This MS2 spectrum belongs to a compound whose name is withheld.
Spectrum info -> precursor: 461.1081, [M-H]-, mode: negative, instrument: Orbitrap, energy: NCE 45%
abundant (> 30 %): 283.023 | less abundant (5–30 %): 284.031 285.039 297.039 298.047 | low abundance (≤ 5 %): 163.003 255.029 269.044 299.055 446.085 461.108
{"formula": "C22H22O11", "name": "Homoplantaginin", "smiles": "COc1c(OC2OC(CO)C(O)C(O)C2O)cc2oc(-c3ccc(O)cc3)cc(=O)c2c1O", "reported_from": "Salvia rosmarinus, Scutellaria albida and 10 more"}
